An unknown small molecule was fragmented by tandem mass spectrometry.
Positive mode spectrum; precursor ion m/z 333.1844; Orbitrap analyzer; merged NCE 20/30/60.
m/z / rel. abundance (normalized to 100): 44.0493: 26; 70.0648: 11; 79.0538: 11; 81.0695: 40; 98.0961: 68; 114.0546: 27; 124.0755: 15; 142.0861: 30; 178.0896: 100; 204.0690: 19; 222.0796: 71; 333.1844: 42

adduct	[M+H]+
formula	C15H28N2O4S
smiles	CS(=O)(=O)C1CCCN(C(=O)NCCC2CCOCC2)CC1
